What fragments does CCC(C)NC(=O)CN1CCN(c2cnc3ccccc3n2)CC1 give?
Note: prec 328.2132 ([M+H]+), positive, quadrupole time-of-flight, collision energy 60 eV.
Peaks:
102.035[29]
129.045[100]
130.041[6]
145.077[43]
170.073[12]
172.088[68]
198.104[61]
